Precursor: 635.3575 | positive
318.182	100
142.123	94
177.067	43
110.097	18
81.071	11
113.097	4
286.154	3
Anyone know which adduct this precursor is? [2M+H]+. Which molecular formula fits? C17H23N3O3. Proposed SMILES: COc1ccccc1-c1nnc(CNC2CCCCC2OC)o1. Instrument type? Bruker timsTOF Pro 2. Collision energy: stepped 20/40/60 eV. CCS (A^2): 245.7.
